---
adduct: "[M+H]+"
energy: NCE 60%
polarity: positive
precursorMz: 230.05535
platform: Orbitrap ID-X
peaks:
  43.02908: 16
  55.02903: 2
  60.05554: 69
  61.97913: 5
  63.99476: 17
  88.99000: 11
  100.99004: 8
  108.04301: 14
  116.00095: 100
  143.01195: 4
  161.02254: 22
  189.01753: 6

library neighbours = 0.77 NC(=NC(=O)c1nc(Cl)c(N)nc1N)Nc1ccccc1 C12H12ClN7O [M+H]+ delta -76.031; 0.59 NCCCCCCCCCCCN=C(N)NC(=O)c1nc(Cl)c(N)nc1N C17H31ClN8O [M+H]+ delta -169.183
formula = C6H8ClN7O
rdbe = 6
class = Organoheterocyclic compounds > Diazines > Pyrazines
groups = guanidine; aryl chloride
smiles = NC(N)=NC(=O)c1nc(Cl)c(N)nc1N
name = Amiloride
